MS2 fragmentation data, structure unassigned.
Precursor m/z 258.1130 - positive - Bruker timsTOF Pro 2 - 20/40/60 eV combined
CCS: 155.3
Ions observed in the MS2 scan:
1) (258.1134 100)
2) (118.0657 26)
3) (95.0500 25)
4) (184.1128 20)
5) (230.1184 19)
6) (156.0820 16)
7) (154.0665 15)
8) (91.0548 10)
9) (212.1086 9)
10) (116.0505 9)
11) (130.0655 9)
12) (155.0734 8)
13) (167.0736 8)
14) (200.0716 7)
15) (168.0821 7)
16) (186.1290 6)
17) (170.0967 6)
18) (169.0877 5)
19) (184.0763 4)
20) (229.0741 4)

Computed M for [M+H]+: 258.1130 - 1.0073 = 257.1057
19 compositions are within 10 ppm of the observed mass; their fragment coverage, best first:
C15H15NO3 +2.1 ppm, 100%
C9H16N5O2P +6.1 ppm, 95%
C8H12FN7O2 +8.1 ppm, 91%
C6H17FN5O3P +1.6 ppm, 84%
C13H12FN5 -7.6 ppm, 69%
The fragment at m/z 186.1290 argues against C9H16N5O2P, since only C15H15NO3 gives a fit, namely C13H16N+.
Best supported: C15H15NO3, mass error +2.1 ppm, RDBE 9.
The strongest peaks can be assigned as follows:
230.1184 C14H16NO2+, loss of carbon monoxide (CO)
184.1128 C13H14N+, loss of C2H2O3
156.0820 C11H10N+, loss of C4H6O3
118.0657 C8H8N+, loss of C7H8O3
95.0500 C6H7O+, loss of C9H9NO2
Assign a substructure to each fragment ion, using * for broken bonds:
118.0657 *C1CN(*)c2ccccc21
95.0500 *C(=O)C1CC12CC2
Solution: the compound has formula C15H15NO3 and SMILES O=C(O)C1CN(C(=O)C2CC23CC3)c2ccccc21.
